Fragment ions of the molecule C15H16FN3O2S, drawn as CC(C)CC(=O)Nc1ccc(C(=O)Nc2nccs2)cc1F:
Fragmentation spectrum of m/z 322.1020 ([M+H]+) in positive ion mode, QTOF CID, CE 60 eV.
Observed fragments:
Dominant (>30%) at m/z 110.040 138.036.
Intermediate (5-30%) at m/z 83.029 90.034.
CCS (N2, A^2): 183.3
